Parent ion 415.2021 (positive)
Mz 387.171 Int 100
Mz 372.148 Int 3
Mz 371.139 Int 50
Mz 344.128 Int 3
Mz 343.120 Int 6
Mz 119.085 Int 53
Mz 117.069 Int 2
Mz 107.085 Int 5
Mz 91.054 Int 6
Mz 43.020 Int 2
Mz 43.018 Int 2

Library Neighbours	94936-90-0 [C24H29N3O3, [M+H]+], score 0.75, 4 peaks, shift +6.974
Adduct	[M]+
Formula	C26H27N2O3+
Groups	ester; aniline nitrogen; benzene ring
Smiles	CCOC(=O)c1ccccc1-c1c2ccc(=[N+](C)C)cc-2oc2cc(N(C)C)ccc12
Name	tetramethylrhodamine ethyl ester(1+)
Instrument	Orbitrap ID-X
Collision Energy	NCE 60
